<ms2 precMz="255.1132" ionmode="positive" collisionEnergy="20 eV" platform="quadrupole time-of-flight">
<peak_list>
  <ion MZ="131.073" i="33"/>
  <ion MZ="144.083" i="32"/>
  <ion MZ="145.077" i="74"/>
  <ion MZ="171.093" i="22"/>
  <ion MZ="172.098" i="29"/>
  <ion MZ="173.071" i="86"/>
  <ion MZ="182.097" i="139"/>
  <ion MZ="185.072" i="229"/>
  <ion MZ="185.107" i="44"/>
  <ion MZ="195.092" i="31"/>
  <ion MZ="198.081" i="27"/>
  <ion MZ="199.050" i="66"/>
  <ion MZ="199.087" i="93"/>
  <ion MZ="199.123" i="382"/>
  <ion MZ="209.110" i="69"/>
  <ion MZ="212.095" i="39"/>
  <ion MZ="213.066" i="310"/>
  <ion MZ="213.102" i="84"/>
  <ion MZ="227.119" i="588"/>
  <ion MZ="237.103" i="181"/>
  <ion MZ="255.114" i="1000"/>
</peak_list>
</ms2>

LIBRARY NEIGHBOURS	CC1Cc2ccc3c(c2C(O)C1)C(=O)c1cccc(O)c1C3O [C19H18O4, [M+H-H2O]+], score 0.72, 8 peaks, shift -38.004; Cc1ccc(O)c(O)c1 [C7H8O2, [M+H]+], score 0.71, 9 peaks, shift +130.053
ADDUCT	[M+H-CH3OH]+
NEUTRAL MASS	286.1317
FORMULA	C16H18N2O3
FRAGMENTS	227.119 C14H15N2O+, 213.066 C12H9N2O2+, 199.123 C13H15N2+
SMILES	COC(=O)c1c(NC(=O)CC2CC2)c2ccccc2n1C
